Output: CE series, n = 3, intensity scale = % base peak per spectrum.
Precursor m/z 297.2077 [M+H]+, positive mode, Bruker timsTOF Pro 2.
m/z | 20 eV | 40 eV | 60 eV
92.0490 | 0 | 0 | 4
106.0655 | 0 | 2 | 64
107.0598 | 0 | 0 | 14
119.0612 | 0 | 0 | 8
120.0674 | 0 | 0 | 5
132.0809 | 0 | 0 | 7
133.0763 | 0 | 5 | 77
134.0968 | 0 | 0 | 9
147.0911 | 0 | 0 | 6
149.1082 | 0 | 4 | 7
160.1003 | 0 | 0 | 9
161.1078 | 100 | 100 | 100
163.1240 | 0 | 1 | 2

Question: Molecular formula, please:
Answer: C18H24N4
Question: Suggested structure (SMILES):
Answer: CN(CCc1ccncc1)Cc1ccc(N2CCCC2)nc1
